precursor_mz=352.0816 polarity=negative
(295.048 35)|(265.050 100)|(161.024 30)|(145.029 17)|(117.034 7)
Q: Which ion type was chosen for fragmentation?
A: [M-H]-
Q: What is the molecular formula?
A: C19H15NO6
Q: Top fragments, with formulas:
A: 295.048 C16H9NO5-; 265.050 C16H9O4-; 161.024 C9H5O3-; 145.029 C9H5O2-; 117.034 C8H5O-
Q: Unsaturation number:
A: 13
Q: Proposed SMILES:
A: CC(=O)CC(c1ccc([N+](=O)[O-])cc1)c1c(O)c2ccccc2oc1=O
Q: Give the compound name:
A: Acenocoumarol
Q: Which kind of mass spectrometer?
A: Orbitrap ID-X
Q: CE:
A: 45% (normalized)
